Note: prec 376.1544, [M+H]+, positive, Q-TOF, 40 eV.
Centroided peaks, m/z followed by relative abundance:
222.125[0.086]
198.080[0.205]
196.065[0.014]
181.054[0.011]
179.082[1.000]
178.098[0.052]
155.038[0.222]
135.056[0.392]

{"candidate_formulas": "C18H22ClN5O2 (+2.5 ppm), C17H22N5O3P (+2.9 ppm), C12H23F2N3O8 (+4.8 ppm), C16H21ClF3N5 (+9.0 ppm), C18H19F2N5O2 (-9.5 ppm); 90 CHNOPSFCl formulas within 10 ppm", "formula": "C18H22ClN5O2", "smiles": "CC1Cc2c(C(=O)N3CCN(c4ccc(Cl)cn4)CC3)n[nH]c2C(C)O1"}
